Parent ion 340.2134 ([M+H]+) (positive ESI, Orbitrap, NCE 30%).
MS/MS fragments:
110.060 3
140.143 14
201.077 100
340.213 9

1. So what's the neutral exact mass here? 339.2059
2. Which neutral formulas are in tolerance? C11H27ClFN9 (-0.2 ppm), C19H25N5O (+0.6 ppm), C15H30FNO6 (+1.2 ppm), C19H33NS2 (+2.0 ppm); 11 CHNOPSFCl formulas within 5 ppm
3. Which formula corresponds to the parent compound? C19H25N5O
4. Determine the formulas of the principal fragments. 201.077 C10H9N4O+, 140.143 C9H18N+, 110.060 C6H8NO+
5. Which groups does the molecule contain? urea; pyridine; piperidine; pyrazole
6. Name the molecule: 9-methyl-N-{1-[(pyridin-2-yl)methyl]-1H-pyrazol-4-yl}-6-azaspiro[3.5]nonane-6-carboxamide
7. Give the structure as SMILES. CC1CCN(C(=O)Nc2cnn(Cc3ccccn3)c2)CC12CCC2
